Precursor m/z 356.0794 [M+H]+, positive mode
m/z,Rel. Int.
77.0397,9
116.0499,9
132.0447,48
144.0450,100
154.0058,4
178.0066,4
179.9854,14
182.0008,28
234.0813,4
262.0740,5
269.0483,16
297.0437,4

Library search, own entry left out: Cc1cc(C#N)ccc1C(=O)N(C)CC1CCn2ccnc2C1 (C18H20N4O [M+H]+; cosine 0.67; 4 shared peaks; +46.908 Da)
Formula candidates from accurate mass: C13H19F2NO4S2 (-0.7 ppm), C18H14ClN3O3 (-0.7 ppm), C10H11FN9O3P (+4.1 ppm), C15H14FNO8 (+5.0 ppm), C18H13NO7 (+8.2 ppm); 108 CHNOPSFCl formulas within 10 ppm
So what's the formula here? C18H14ClN3O3
Which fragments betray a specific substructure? 77.0397 = phenyl
Which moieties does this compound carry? amide; benzene ring; aryl chloride
Give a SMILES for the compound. CNC(=O)c1ccc(Cl)cc1NC(=O)c1cc(-c2ccccc2)no1
Instrument: Bruker timsTOF Pro 2
Energy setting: 40 eV
CCS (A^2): 269.0
